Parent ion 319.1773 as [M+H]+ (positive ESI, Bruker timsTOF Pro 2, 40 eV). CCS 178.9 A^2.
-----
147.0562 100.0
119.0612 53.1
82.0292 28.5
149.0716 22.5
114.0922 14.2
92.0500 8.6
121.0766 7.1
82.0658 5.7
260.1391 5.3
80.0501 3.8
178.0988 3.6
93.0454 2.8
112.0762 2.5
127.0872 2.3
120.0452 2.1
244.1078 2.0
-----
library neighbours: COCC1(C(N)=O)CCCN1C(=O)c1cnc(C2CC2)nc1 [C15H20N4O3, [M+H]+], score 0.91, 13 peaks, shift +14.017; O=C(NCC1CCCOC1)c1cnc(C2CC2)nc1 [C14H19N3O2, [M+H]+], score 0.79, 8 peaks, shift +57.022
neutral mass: 318.1692
formula: C16H22N4O3
precursor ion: C16H23N4O3+
fragments: 149.0716 C8H9N2O+, 147.0562 C8H7N2O+, 121.0766 C7H9N2+, 119.0612 C7H7N2+, 114.0922 C6H12NO+, 92.0500 C6H6N+, 82.0658 C5H8N+, 82.0292 C4H4NO+
smiles: C1(c2ncc(C(=O)N3CCCC3(COC)C(=O)NC)cn2)CC1
